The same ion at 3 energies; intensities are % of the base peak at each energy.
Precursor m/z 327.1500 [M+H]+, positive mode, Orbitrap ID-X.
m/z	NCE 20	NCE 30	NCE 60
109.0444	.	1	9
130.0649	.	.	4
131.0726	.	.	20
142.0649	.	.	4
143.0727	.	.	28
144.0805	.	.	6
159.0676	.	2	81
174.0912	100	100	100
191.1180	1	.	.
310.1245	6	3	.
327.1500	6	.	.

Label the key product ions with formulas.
174.0912 C11H12NO+, 159.0676 C10H9NO+, 143.0727 C10H9N+, 131.0726 C9H9N+
Formula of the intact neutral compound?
C19H19FN2O2
Tentative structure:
COc1ccc2[nH]cc(CCNC(=O)Cc3ccc(F)cc3)c2c1
